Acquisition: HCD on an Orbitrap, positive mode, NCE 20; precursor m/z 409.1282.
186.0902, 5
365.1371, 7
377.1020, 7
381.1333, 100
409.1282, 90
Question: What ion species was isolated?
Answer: [M+H-H2O]+
Question: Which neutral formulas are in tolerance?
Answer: C23H22O8 (0.0 ppm), C15H23F5O8 (+0.4 ppm), C27H20ClFN2 (+3.7 ppm); 120 CHNOPSFCl formulas within 5 ppm
Question: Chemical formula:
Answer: C23H22O8
Question: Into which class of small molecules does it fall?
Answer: Isoflavonoids / Rotenoids
Question: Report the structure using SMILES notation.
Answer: COc1cc2c(cc1OC)C1(O)C(=O)c3ccc4c(c3OC1C(O)O2)CC(C(=C)C)O4
